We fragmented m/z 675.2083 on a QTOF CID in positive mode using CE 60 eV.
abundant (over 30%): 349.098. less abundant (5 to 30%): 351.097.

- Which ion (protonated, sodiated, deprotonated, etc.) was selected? [2M+Na]+
- Give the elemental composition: C18H18N2O2S
- Functional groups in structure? amide, thioether, benzene ring
- Proposed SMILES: CN(C(=O)CSCC(N)=O)C1c2ccccc2-c2ccccc21
